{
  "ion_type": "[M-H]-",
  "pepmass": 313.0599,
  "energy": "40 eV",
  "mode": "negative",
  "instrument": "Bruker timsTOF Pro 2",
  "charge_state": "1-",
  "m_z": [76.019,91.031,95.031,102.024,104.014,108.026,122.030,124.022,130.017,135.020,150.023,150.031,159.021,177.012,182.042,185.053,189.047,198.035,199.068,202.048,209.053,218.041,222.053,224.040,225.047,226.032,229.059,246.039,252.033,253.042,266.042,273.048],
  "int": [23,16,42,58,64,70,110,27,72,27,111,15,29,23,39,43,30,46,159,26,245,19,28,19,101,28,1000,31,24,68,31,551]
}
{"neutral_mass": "314.0678", "fragments": "273.048 C14H7F2N2O2-, 229.059 C13H7F2N2-, 225.047 C13H6FN2O-, 199.068 C12H8FN2-, 150.023 C7H3FN2O-", "formula": "C14H10F4N2O2", "rdbe": "9", "smiles": "O=C(Nc1cccn(CC(F)(F)F)c1=O)c1ccc(F)cc1"}
